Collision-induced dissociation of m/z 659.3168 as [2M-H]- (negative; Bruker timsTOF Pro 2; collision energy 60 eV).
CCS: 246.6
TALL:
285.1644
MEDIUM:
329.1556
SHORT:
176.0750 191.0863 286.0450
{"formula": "C15H26N2O4S", "fragments": "285.1644 C14H25N2O2S-", "smiles": "CCC1CCN(S(=O)(=O)N2CC(C(=O)O)C(C3CC3)C2)CC1"}
